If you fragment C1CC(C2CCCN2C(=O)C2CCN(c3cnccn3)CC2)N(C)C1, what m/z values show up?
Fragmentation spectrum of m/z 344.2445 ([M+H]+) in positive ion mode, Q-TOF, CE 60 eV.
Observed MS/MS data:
strong (above 30% of base peak): 162.1034 [C9H12N3+], 134.0723 [C7H8N3+], 108.0567 [C5H6N3+] | medium (5-30%): 190.0980 [C10H12N3O+], 172.0881 [C10H10N3+], 124.1131 [C8H14N+], 84.0821 [C5H10N+], 79.0308 [C4H3N2+]
Collision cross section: 188.4
